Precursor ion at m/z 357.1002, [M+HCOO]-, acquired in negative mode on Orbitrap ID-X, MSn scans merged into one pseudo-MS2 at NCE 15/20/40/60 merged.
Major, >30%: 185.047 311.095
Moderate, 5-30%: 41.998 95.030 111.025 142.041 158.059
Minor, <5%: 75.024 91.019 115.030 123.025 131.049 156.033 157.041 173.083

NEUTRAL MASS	312.1023
FORMULA	C16H13FN4O2
PRECURSOR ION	C17H14FN4O4-
FRAGMENTS	311.095 C16H12FN4O2-; 185.047 C9H5N4O-; 142.041 C8H4N3-; 111.025 C6H4FO-; 95.030 C6H4F-; 41.998 CNO-
GROUPS	amide, methoxy, benzene ring, aryl fluoride
SMILES	COc1ccc(F)cc1C(=O)Nc1cccc(-c2ncn[nH]2)c1
